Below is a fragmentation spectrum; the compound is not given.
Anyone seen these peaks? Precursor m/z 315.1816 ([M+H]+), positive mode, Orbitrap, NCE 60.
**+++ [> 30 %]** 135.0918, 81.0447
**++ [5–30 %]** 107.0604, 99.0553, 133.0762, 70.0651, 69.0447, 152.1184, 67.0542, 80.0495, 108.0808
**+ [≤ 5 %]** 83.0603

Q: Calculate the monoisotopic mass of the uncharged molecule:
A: 314.1743
Q: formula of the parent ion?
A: C17H23N4O2+
Q: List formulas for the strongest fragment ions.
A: 152.1184 C8H14N3+, 135.0918 C8H11N2+, 133.0762 C8H9N2+, 107.0604 C6H7N2+, 99.0553 C4H7N2O+, 81.0447 C4H5N2+, 70.0651 C4H8N+, 69.0447 C3H5N2+
Q: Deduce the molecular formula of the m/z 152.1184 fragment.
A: C8H14N3+
Q: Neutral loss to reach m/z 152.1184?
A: C9H9NO2
Q: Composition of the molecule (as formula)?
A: C17H22N4O2
Q: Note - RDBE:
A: 9
Q: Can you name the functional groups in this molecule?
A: methoxy; urea; benzene ring; piperidine; pyrazole
Q: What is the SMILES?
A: COCc1cccc(NC(=O)N2CCCCC2c2ccn[nH]2)c1
Q: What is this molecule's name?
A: N-[3-(methoxymethyl)phenyl]-2-(1H-pyrazol-3-yl)piperidine-1-carboxamide
